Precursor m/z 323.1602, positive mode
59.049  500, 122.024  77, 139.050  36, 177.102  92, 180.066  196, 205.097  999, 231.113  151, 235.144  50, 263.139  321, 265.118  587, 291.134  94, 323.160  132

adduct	[M+H]+
neutral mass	322.1529
candidate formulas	C16H22N2O5 (+0.2 ppm), C17H26N2S2 (-2.5 ppm), C9H19F5N6O (-3.5 ppm); 20 CHNOPSFCl formulas within 5 ppm
formula	C16H22N2O5
fragments	265.118 C13H17N2O4+; 263.139 C14H19N2O3+; 205.097 C11H13N2O2+; 180.066 C9H10NO3+; 59.049 C3H7O+
smiles	COCCOc1cc(C(=O)NC2(C(=O)OC)CCCC2)ccn1
instrument	Orbitrap ID-X
collision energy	30% (normalized)
